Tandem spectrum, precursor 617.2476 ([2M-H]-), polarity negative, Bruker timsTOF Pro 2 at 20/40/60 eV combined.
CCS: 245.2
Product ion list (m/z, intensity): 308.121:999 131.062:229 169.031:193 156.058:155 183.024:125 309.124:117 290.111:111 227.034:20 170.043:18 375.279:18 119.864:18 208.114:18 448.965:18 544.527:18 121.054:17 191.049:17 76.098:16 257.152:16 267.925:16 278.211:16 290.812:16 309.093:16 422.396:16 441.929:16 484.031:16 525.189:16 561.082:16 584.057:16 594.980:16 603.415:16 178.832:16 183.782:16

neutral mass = 309.1277
formula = C18H16FN3O
smiles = c1cc(F)ccc1C1CC1NC(=O)c1cccc2[nH]c(C)nc12
